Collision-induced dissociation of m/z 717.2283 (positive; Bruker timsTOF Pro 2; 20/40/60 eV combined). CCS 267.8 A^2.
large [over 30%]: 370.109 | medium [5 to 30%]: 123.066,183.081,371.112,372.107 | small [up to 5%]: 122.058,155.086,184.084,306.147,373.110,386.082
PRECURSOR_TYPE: [2M+Na]+. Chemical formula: C18H21NO4S. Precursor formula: C36H42N2NaO8S2+. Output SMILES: CC(C(=O)N(C)C)S(=O)(=O)Cc1ccccc1Oc1ccccc1.
